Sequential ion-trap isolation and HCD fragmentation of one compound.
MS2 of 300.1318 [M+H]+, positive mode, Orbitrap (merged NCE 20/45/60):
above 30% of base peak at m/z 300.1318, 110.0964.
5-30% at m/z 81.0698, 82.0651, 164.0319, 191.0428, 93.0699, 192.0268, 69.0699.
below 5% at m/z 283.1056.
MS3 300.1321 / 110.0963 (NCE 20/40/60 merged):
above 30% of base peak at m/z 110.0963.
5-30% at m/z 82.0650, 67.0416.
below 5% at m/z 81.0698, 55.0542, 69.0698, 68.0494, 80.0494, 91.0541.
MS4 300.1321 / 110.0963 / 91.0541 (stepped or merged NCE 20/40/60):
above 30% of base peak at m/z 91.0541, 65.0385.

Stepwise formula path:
C14H17F3N3O+, minus C7H5F3N2O gives C7H12N+, minus H5N gives C7H7+
Neutral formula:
C14H16F3N3O
Top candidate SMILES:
O=C(NC12CCCC1NCC2)c1cc(C(F)(F)F)ccn1
